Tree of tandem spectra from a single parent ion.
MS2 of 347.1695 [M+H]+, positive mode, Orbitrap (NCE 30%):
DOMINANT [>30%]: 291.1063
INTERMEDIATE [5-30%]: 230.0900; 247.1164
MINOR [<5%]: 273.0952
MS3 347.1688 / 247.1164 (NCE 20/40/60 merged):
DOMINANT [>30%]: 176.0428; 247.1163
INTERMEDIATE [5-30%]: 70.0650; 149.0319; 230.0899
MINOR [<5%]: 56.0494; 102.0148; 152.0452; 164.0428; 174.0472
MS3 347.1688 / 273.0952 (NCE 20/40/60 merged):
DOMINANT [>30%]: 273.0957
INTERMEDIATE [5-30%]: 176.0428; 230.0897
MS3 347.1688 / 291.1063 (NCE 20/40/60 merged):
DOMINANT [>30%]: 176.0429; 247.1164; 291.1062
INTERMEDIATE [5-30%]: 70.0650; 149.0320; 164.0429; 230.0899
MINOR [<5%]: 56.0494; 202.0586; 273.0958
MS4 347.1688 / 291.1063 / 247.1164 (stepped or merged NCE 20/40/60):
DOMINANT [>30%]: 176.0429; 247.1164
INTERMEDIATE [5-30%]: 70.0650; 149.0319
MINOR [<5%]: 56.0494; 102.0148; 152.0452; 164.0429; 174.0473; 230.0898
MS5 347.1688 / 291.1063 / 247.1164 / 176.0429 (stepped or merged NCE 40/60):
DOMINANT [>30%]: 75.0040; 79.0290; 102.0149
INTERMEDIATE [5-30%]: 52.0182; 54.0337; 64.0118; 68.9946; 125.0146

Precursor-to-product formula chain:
C15H22F3N4O2+, minus C5H8O2 gives C10H14F3N4+
C15H22F3N4O2+, minus CH11FO2 gives C14H11F2N4+
C15H22F3N4O2+, minus C4H8 gives C11H14F3N4O2+, minus CO2 gives C10H14F3N4+, minus C4H9N gives C6H5F3N3+
FORMULA	C15H21F3N4O2
SMILES	CC(C)(C)OC(=O)NC1CCN(c2cc(C(F)(F)F)ncn2)CC1
